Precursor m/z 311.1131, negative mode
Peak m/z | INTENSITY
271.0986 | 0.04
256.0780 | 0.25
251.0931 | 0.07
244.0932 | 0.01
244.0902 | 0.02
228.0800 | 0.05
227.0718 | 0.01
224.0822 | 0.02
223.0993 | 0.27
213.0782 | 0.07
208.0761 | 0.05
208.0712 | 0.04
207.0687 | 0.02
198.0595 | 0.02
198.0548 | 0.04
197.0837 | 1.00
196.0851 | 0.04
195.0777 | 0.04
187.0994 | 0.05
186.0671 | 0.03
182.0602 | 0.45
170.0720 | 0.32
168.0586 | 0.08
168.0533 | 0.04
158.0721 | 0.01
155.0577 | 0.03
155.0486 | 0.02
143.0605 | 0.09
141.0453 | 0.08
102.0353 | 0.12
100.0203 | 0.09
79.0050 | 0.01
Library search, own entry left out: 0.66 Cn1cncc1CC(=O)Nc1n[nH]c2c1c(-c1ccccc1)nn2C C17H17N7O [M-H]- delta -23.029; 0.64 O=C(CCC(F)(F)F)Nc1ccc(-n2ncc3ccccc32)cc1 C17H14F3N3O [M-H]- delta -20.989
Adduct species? [M-H]-
What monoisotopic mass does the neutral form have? 312.1198
Formula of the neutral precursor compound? C14H15F3N4O
Precursor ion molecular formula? C14H14F3N4O-
Label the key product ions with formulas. 223.0993 C13H11N4-; 197.0837 C11H9N4-; 170.0720 C10H8N3-
Annotation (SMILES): n1(C)cc(Nc2cccc(NC(=O)CCC(F)(F)F)c2)cn1
Instrument: Bruker timsTOF Pro 2
Energy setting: 40 eV
Collision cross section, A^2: 172.5
